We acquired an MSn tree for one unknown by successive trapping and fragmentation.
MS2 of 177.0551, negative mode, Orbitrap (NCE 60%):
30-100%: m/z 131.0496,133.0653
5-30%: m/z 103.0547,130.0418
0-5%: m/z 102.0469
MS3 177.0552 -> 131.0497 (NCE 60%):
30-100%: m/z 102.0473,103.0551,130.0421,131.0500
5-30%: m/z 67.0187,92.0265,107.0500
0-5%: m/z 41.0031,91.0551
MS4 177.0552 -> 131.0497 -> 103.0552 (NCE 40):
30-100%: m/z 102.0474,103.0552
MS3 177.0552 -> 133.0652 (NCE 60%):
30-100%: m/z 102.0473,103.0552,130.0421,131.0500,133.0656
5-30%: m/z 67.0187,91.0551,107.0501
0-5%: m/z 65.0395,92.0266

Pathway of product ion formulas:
C10H9O3- -(CH2O2)-> C9H7O- -(CO)-> C8H7-
C10H9O3- -(CO2)-> C9H9O-
{"adduct": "[M-H]-", "formula": "C10H10O3", "smiles": "O=C(O)C1CCc2cccc(O)c21"}
